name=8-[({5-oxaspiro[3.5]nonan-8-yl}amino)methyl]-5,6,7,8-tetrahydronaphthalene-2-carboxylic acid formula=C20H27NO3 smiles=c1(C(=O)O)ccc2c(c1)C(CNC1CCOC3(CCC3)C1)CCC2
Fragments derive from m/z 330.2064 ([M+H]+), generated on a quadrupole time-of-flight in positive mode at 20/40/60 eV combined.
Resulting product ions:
91.0550	124	C7H7+
95.0862	158	C7H11+
105.0706	82	C8H9+
117.0705	238	C9H9+
130.0780	86	C10H10+
143.0861	71	C11H11+
145.1017	421	C11H13+
172.1127	100	C12H14N+
189.0915	307	C12H13O2+
244.1340	300	C15H18NO2+
262.1446	434	C15H20NO3+
330.2074	999	C20H28NO3+
